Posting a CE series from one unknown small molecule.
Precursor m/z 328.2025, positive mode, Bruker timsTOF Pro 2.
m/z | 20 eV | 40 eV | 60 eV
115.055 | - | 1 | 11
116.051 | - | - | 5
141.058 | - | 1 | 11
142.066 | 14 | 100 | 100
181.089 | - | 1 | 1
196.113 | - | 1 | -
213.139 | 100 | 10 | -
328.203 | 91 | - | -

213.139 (C14H17N2+) is most intense at low collision energy but is overtaken by 142.066 (C10H8N+) at high collision energy.
1. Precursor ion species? [M+H]+
2. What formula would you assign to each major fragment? 213.139 C14H17N2+, 142.066 C10H8N+, 141.058 C10H7N+
3. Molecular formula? C19H25N3O2
4. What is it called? 3-methyl-1-(morpholin-4-yl)-2-{[(quinolin-8-yl)methyl]amino}butan-1-one
5. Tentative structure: CC(C)C(NCc1cccc2cccnc12)C(=O)N1CCOCC1
